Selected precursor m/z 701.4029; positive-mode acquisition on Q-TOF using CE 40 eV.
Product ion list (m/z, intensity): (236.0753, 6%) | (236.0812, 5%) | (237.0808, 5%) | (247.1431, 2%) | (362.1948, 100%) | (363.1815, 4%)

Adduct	[2M+Na]+
Formula	C19H25N5O
Fragments	362.1948 C19H25N5NaO+; 236.0812 C14H10N3O+
Smiles	O=C(NCc1nccn1Cc1ccccc1)N1CCN(C2CC2)CC1
